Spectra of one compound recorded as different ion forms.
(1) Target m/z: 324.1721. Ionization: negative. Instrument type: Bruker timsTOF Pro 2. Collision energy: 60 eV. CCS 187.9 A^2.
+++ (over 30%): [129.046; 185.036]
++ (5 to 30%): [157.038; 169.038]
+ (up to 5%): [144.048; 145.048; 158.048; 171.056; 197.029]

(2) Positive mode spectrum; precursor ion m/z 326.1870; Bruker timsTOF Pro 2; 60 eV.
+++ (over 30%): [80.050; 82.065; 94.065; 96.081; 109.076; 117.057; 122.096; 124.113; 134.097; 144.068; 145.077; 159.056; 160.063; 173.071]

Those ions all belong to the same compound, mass 325.1794 from 324.1721 as [M-H]-; 325.1797 from 326.1870 as [M+H]+.
Question: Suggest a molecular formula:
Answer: C19H23N3O2
Question: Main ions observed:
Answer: from the [M-H]- precursor, 185.036 C10H5N2O2-; 171.056 C10H7N2O-; 158.048 C9H6N2O-; 157.038 C9H5N2O-; 129.046 C8H5N2-
Question: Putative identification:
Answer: 1-cyclopropyl-N-(8-methoxyquinolin-5-yl)piperidine-4-carboxamide
Question: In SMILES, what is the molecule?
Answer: COc1ccc(NC(=O)C2CCN(C3CC3)CC2)c2cccnc12
